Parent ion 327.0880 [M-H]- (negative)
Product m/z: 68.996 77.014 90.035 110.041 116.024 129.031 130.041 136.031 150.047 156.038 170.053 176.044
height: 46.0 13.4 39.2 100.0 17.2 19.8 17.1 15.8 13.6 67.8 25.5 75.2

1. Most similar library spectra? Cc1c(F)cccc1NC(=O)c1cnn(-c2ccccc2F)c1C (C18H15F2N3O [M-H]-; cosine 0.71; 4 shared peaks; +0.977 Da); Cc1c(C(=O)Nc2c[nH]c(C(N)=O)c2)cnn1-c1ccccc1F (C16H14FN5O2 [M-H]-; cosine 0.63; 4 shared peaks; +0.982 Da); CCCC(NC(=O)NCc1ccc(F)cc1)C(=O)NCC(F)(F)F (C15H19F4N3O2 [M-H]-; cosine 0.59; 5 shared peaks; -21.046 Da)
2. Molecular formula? C14H12F4N4O
3. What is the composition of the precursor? C14H11F4N4O-
4. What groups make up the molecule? amide; benzene ring; pyrimidine; trifluoromethyl; aryl fluoride
5. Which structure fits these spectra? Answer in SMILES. CN(CC(=O)Nc1cccc(F)c1)c1nccc(C(F)(F)F)n1
6. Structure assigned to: N-(3-fluorophenyl)-2-{methyl[4-(trifluoromethyl)pyrimidin-2-yl]amino}acetamide
7. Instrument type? Bruker timsTOF Pro 2
8. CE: 60 eV
9. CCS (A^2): 172.8
